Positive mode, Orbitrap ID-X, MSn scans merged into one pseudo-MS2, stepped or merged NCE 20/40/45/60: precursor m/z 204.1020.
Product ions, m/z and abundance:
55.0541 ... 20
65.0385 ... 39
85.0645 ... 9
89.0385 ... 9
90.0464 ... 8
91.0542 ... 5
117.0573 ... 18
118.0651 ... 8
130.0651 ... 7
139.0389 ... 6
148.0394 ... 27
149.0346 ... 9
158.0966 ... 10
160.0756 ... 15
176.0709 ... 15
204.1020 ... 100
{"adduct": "[M+H-H2O]+", "neutral_mass": "221.1052", "formula": "C12H15NO3", "fragments": "148.0394 C8H6NO2+; 65.0385 C5H5+; 55.0541 C4H7+", "groups": "carboxylic acid; alcohol; aniline nitrogen; benzene ring; piperidine", "smiles": "N1(c2ccc(C(=O)O)cc2)CCC(O)CC1"}
